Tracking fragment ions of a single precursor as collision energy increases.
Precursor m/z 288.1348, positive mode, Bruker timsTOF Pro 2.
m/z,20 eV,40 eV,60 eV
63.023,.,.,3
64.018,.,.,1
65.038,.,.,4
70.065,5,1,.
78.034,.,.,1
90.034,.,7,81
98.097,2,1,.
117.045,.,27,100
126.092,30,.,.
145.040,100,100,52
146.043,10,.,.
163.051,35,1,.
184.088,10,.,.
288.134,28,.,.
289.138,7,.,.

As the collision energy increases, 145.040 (C8H5N2O+) gives way to 117.045 (C7H5N2+) as the dominant ion.
Q: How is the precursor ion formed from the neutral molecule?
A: [M+H]+
Q: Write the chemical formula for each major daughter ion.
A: 145.040 C8H5N2O+; 126.092 C7H12NO+; 117.045 C7H5N2+
Q: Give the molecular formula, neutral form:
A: C15H17N3O3
Q: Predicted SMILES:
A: CC(CN(C(=O)c1cn2ccccc2n1)C1CC1)C(=O)O
